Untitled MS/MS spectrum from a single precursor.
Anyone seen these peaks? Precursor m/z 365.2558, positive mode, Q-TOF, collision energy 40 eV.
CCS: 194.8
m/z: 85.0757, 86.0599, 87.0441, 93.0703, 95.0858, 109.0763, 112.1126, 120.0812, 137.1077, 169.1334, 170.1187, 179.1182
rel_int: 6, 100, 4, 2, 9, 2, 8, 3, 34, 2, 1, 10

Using [M+H]+, the arithmetic 365.2558 - 1.0073 gives 364.2485 Da for M.
With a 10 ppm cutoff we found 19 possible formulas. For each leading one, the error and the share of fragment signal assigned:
C19H32N4O3 +3.0 ppm, 96%
C13H33N8O2P +5.8 ppm, 89%
C24H32N2O -8.1 ppm, 94%
Tied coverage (C19H32N4O3 / C24H32N2O). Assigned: C19H32N4O3 | +3.0 ppm | RDBE 6
Main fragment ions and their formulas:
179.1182 C10H15N2O+, loss of C9H18N2O2
137.1077 C8H13N2+, loss of C11H20N2O3
112.1126 C7H14N+, loss of C12H19N3O3
95.0858 C7H11+, loss of C12H22N4O3
86.0599 C4H8NO+, loss of C15H25N3O2
85.0757 C4H9N2+, loss of C15H24N2O3
Substructures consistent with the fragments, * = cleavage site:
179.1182 *C1(c2noc(C)n2)CCCCCC1
112.1126 *NC1(*)CCCCCC1
95.0858 *C1(*)CCCCCC1
Assigned: 4-(2,2-dimethylpropanamido)-N-[1-(5-methyl-1,2,4-oxadiazol-3-yl)cycloheptyl]butanamide / C19H32N4O3 / Cc1nc(C2(NC(=O)CCCNC(=O)C(C)(C)C)CCCCCC2)no1
